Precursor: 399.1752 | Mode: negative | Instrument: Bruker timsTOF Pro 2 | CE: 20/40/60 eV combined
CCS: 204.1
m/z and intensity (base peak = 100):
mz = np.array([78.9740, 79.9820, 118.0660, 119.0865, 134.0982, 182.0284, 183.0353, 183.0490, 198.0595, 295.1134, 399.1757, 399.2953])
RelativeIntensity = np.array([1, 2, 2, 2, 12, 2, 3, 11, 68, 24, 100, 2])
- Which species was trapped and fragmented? [M-H]-
- Which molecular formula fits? C22H28N2O3S
- Which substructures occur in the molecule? lactam, sulfonamide, benzene ring
- Structural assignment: CC(C)c1ccc(S(=O)(=O)NCC2CC(=O)N(CCc3ccccc3)C2)cc1
